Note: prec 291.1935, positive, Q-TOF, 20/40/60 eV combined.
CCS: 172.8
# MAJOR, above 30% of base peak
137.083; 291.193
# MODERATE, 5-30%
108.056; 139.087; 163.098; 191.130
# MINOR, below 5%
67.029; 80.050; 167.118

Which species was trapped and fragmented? [M+H]+. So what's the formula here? C14H22N6O. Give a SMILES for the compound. Cc1cc(N2CCC(N3CCN(C)C3=O)CC2)nc(N)n1.
